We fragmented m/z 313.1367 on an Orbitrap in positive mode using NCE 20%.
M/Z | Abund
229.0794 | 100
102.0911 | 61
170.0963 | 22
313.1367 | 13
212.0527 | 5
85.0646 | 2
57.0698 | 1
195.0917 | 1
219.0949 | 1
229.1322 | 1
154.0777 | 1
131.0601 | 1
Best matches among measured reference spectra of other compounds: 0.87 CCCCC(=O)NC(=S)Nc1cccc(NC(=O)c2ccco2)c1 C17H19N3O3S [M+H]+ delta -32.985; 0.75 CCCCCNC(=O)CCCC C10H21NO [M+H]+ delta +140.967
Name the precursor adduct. [M+H]+
Molecule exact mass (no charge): 312.1296
Formulas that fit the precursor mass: C18H20N2OS (-0.7 ppm), C12H19F3N2O4 (-0.9 ppm), C10H22ClFN6S (-1.6 ppm), C14H23ClF2O3 (-3.1 ppm), C12H23Cl2FN4 (+3.3 ppm); 18 CHNOPSFCl formulas within 5 ppm
Molecular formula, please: C18H20N2OS
Top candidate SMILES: C(=O)(CC(C)C)NC(=S)Nc1ccc2c3c(cccc13)CC2
Proposed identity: N-(1,2-dihydroacenaphthylen-5-ylcarbamothioyl)-3-methylbutanamide
